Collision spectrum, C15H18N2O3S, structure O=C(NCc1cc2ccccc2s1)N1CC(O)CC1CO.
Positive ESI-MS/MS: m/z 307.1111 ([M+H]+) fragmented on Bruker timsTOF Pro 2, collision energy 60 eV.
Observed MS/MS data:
# STRONG, over 30%
147.027
# MEDIUM, 5 to 30%
82.066	103.055
# WEAK, up to 5%
80.050	100.077	115.055	121.012	126.056
Ion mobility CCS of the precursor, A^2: 174.7
